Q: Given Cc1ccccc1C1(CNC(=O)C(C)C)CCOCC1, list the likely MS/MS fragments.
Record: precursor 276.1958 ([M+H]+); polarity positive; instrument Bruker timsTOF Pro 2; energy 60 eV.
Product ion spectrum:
> 30 % | 105.071; 128.063; 141.071
5–30 % | 77.039; 79.055; 88.076; 91.055; 103.055; 115.055; 117.071; 127.055; 130.077; 143.086; 155.086
≤ 5 % | 131.085; 156.094
